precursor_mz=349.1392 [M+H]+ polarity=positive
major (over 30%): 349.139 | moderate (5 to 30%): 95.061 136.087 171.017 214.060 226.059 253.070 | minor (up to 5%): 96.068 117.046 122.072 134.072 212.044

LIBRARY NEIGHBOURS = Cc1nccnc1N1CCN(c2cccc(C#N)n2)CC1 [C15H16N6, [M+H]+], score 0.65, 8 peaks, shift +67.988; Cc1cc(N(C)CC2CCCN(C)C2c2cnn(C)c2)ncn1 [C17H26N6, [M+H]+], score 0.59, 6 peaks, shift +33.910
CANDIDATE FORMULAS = C15H22F2N2O3S (0.0 ppm), C16H15F3N6 (+2.6 ppm), C10H26ClN4O5P (-2.9 ppm), C14H27ClF2O3S (-5.2 ppm), C12H26F2N2O3S2 (-9.7 ppm); 83 CHNOPSFCl formulas within 10 ppm
FORMULA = C16H15F3N6
FRAGMENTS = 253.070 C11H8F3N4+; 226.059 C10H7F3N3+; 214.060 C9H7F3N3+; 212.044 C9H5F3N3+; 171.017 C7H2F3N2+; 136.087 C7H10N3+; 134.072 C7H8N3+; 95.061 C5H7N2+
GROUPS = nitrile; pyridine; piperazine; trifluoromethyl
SMILES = N#Cc1ccc(C(F)(F)F)nc1N1CCN(c2ccc(N)nc2)CC1
NAME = 2-[4-(6-aminopyridin-3-yl)piperazin-1-yl]-6-(trifluoromethyl)pyridine-3-carbonitrile
INSTRUMENT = Bruker timsTOF Pro 2
COLLISION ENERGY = 20/40/60 eV combined
CCS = 186.5
